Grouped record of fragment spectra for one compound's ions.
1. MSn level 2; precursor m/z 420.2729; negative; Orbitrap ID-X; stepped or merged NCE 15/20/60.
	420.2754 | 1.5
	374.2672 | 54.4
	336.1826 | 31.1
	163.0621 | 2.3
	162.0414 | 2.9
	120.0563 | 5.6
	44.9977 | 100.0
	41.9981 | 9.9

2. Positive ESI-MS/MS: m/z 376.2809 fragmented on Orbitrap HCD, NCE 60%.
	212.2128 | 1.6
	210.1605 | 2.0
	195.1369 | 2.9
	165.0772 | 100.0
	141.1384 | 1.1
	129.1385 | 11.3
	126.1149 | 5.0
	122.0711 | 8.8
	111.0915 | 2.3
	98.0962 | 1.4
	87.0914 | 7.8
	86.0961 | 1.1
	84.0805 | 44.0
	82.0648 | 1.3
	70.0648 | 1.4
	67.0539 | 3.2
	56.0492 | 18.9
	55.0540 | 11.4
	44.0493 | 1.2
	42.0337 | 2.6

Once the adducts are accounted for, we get 375.2747 from 420.2729 as [M+HCOO]-, 375.2736 from 376.2809 as [M+H]+.
Question: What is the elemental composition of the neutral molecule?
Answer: C19H33N7O
Question: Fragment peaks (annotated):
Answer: from the [M+H]+ precursor, 165.0772 C7H9N4O+, 129.1385 C7H17N2+, 84.0805 C5H10N+, 56.0492 C3H6N+, 55.0540 C4H7+
Question: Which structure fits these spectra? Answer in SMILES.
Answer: CC(C)N1CCN(C2CCN(C(=O)NC3CCc4ncnn4C3)CC2)CC1
